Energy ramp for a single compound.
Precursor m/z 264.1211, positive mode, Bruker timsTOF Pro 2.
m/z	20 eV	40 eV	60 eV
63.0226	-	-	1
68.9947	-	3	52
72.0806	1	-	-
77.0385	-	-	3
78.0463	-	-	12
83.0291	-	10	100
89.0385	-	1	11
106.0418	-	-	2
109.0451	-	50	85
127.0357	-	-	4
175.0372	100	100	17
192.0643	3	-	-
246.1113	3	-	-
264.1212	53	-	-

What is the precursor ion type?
[M+H]+
Assigned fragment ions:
175.0372 C8H6F3O+, 89.0385 C7H5+, 78.0463 C6H6+, 68.9947 CF3+
Formula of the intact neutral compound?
C12H16F3NO2
Substance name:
(2S)-2-({[3-(trifluoromethoxy)phenyl]methyl}amino)butan-1-ol
Predicted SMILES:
CCC(CO)NCc1cccc(OC(F)(F)F)c1
